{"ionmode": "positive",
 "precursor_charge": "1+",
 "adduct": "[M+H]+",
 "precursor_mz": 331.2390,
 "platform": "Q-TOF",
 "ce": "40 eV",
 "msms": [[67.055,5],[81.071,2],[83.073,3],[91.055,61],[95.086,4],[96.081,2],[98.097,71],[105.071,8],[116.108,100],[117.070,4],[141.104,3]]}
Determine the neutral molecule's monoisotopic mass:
330.2307
What's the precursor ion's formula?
C20H31N2O2+
Label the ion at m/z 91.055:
C7H7+
Single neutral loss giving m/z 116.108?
C14H17NO
Do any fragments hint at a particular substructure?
91.055 = benzyl/tropylium
What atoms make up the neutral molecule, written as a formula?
C20H30N2O2
Present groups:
alcohol; urea; benzene ring
SMILES:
C1C(O)CC1CN(C)C(=O)NCC1(Cc2ccccc2)CCCC1
